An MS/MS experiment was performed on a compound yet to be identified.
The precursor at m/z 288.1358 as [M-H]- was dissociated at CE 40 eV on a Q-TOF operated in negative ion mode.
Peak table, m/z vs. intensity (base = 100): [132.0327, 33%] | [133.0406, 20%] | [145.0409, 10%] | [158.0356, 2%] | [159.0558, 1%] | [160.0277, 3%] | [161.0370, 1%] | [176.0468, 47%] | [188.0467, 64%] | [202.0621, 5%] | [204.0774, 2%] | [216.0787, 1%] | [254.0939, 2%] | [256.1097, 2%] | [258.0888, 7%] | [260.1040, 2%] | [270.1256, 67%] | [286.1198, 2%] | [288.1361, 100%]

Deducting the [M-H]- adduct from the precursor gives 288.1358 + 1.0073 = 289.1431 Da.
Mass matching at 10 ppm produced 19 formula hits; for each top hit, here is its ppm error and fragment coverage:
C8H19N9OS -0.9 ppm, 93%
C15H19N3O3 +1.5 ppm, 99%
C11H23F3NO2P +4.2 ppm, 99%
C10H20ClN7O +4.5 ppm, 87%
Parsimony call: C15H19N3O3 (+1.5 ppm, RDBE 8) beats C11H23F3NO2P, which covers the fragments equally but needs more heteroatom kinds.
Top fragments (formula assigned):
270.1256 C15H16N3O2-, loss of water (H2O)
258.0888 C13H12N3O3-, loss of C2H6
202.0621 C10H8N3O2-, loss of C5H10O
188.0467 C9H6N3O2-, loss of C6H12O
176.0468 C8H6N3O2-, loss of C7H12O
145.0409 C8H5N2O-, loss of C7H13NO2
133.0406 C7H5N2O-, loss of C8H13NO2
132.0327 C7H4N2O-, loss of C8H14NO2
Parts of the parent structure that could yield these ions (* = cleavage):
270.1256 *C1(CC)CCN(C(=O)c2ccc3[nH]c(=O)[nH]c3c2)CC1
258.0888 *C1(O)CCN(C(=O)c2ccc3[nH]c(=O)[nH]c3c2)CC1
176.0468 *N(*)C(=O)c1ccc2[nH]c(=O)[nH]c2c1
133.0406 *c1ccc2[nH]c(=O)[nH]c2c1
Conclusion: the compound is CCC1(O)CCN(C(=O)c2ccc3[nH]c(=O)[nH]c3c2)CC1, formula C15H19N3O3.
